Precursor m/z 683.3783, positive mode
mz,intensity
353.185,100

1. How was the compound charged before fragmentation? [2M+Na]+
2. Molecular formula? C19H26N2O3
3. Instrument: Bruker timsTOF Pro 2
4. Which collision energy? 20/40/60 eV combined
5. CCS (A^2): 254.2
